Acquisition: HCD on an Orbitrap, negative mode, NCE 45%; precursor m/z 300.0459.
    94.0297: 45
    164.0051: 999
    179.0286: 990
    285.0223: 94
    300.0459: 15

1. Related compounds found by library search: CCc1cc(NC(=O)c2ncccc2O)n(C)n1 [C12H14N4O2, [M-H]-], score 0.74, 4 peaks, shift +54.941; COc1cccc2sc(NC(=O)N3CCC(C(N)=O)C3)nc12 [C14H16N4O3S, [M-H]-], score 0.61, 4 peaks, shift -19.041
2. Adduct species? [M-H]-
3. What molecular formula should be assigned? C14H11N3O3S
4. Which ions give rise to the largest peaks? 285.0223 C13H7N3O3S-, 179.0286 C8H7N2OS-, 164.0051 C7H4N2OS-, 94.0297 C5H4NO-
5. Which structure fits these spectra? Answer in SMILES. c1ccnc(Nc2nc3ccc(OC)cc3s2)c1C(=O)O
